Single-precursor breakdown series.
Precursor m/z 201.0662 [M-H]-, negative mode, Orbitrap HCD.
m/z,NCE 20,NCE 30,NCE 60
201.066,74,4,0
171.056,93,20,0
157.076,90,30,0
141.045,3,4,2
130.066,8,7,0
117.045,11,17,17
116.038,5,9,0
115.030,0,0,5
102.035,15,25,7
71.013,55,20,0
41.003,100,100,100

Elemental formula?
C11H10N2O2
Q: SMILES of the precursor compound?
N#Cc1ccccc1N1CC(C(=O)O)C1
